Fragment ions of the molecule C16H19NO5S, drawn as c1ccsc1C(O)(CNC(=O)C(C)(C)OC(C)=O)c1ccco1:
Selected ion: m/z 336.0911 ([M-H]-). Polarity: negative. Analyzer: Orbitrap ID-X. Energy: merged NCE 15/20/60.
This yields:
> 30 %: 59.0132 [C2H3O2-] / 124.0395 [C6H6NO2-] / 192.0652 [C10H10NO3-] / 210.0756 [C10H12NO4-] / 252.0861 / 294.0788 [C14H16NO4S-]
5–30 %: 41.9980 [CNO-] / 69.0339 [C4H5O-] / 82.9953 [C4H3S-] / 96.0447 [C5H6NO-] / 103.0393 / 108.0447 [C6H6NO-]
